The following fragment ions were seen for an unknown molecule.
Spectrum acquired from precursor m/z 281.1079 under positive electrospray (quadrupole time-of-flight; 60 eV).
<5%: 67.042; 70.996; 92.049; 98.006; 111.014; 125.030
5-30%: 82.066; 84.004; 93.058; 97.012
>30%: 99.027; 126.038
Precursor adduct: [M+H]+
Top-ranked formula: C12H16N4O2S
Write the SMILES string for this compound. CCc1cnc(CNC(=O)Nc2c(C)noc2C)s1
